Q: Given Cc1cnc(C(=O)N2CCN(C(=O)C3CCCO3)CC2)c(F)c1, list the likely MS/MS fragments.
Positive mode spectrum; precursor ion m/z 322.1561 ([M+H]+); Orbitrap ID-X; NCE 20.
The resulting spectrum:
322.1557: 1000, 224.1191: 935, 71.0489: 158, 304.1455: 58, 178.0860: 41, 181.0768: 22
